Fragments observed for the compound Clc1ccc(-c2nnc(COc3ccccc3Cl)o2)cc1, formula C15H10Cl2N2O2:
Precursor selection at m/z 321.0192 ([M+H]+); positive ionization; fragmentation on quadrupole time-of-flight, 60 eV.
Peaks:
5-30%: 102.0465; 101.0391; 90.0340; 75.0233 [C6H3+] | >30%: 152.0141; 138.9951 [C7H4ClO+]; 137.0157; 125.0034; 111.0000 [C6H4Cl+]
Collision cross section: 171.8
